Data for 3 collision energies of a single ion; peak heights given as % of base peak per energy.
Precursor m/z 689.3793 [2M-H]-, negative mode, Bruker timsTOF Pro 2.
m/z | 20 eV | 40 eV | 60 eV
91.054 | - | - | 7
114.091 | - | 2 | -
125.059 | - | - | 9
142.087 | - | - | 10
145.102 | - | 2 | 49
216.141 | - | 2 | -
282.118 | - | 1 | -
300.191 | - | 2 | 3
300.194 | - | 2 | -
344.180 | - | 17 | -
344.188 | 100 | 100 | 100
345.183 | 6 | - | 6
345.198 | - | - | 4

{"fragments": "344.188 C20H26NO4-; 145.102 C11H13-", "formula": "C20H27NO4", "smiles": "O=C(O)c1ccccc1CC1CCN(C(=O)CC2CCCCO2)CC1", "name": "2-({1-[2-(oxan-2-yl)acetyl]piperidin-4-yl}methyl)benzoic acid"}
